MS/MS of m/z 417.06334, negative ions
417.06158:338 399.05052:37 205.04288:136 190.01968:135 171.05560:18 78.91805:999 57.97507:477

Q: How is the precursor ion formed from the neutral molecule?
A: [M-H]-
Q: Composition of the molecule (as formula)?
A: C20H23BrN2OS
Q: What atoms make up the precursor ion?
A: C20H22BrN2OS-
Q: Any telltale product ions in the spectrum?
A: 78.91805 = bromide
Q: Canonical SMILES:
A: CN(Cc1ccccc1)C(=S)NC(=O)c1ccc(C(C)(C)C)c(Br)c1
Q: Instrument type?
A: Orbitrap ID-X, MSn scans merged into one pseudo-MS2
Q: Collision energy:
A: merged NCE 20/30/40/60
